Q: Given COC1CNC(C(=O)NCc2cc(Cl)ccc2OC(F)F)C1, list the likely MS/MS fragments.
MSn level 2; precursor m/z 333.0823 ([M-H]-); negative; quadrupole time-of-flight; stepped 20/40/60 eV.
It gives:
weak, <5%	143.085
medium, 5-30%	111.056, 143.081
strong, >30%	283.086
CCS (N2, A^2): 169.5
